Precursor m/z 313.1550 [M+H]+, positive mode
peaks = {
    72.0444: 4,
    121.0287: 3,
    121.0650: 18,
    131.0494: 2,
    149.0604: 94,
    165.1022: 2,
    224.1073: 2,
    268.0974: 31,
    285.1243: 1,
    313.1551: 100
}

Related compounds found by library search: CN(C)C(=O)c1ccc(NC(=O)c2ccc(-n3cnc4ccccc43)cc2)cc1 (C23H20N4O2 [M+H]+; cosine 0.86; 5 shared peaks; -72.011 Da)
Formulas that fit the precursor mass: C18H20N2O3 (+1.1 ppm), C13H20F4N2O2 (+5.2 ppm), C13H29ClN2S2 (+5.3 ppm); 37 CHNOPSFCl formulas within 10 ppm
Composition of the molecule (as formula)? C18H20N2O3
What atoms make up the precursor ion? C18H21N2O3+
Number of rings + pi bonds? 10
Detected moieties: amide, benzene ring
Top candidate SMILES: CCOc1ccccc1C(=O)Nc1ccc(C(=O)N(C)C)cc1
Which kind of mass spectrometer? Bruker timsTOF Pro 2
Energy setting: 20 eV
Collision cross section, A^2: 180.0
